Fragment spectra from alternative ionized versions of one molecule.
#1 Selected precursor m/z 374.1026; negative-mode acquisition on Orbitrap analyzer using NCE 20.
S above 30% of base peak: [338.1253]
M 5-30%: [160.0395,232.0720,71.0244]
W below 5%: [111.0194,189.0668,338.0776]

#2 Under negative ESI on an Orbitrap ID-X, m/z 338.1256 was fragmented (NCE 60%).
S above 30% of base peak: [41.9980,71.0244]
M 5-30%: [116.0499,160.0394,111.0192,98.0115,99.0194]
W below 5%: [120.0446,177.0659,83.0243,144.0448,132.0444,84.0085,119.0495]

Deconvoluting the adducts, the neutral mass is 339.1332 from 374.1026 as [M+Cl]-; 339.1329 from 338.1256 as [M-H]-.
Question: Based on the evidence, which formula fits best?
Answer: C17H17N5O3
Question: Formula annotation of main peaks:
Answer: from the [M-H]- precursor, 116.0499 C8H6N-, 99.0194 C3H3N2O2-, 71.0244 C2H3N2O-, 41.9980 CNO-
Question: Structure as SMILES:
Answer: Cn1cccc1-c1noc(CNC(=O)CNC(=O)c2ccccc2)n1
